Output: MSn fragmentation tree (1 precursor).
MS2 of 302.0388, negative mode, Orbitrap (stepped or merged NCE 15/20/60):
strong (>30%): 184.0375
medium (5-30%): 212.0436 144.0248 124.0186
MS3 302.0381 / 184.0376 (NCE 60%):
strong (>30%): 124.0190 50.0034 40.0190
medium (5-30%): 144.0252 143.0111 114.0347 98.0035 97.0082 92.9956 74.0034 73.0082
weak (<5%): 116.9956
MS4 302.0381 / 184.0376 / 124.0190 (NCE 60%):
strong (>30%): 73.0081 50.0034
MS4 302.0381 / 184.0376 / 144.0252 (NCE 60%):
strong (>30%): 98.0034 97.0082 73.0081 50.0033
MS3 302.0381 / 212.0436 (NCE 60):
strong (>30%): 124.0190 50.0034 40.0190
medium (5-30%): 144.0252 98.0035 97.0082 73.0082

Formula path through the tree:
C11H7F3N3O4-, minus C2H2O4 gives C9H5F3N3-
{"adduct": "[M+HCOO]-", "formula": "C10H6F3N3O2", "smiles": "O=C(O)c1cn(-c2cccc(C(F)(F)F)c2)nn1", "name": "1-[3-(trifluoromethyl)phenyl]-1H-1,2,3-triazole-4-carboxylic acid"}
